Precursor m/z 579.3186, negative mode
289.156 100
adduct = [2M-H]-
formula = C16H22N2O3
instrument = Bruker timsTOF Pro 2
collision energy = 20 eV
ccs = 235.2
